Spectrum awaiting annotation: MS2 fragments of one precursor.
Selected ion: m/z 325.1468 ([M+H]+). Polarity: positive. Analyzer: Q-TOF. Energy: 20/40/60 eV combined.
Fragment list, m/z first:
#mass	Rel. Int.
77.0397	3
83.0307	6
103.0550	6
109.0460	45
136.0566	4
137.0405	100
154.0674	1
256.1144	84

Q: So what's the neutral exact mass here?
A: 324.1386
Q: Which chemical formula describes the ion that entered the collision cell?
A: C18H18FN4O+
Q: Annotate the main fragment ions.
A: 256.1144 C16H15FNO+; 137.0405 C8H6FO+; 136.0566 C8H7FN+; 109.0460 C7H6F+
Q: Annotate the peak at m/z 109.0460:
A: C7H6F+
Q: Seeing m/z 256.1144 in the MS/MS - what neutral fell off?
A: C2H3N3
Q: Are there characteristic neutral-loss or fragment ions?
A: 109.0460 = fluorobenzyl
Q: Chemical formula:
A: C18H17FN4O
Q: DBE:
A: 12
Q: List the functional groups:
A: amide; benzene ring; aryl fluoride
Q: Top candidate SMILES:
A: Cc1ccc(C(=O)NC(Cn2cncn2)c2ccccc2)cc1F
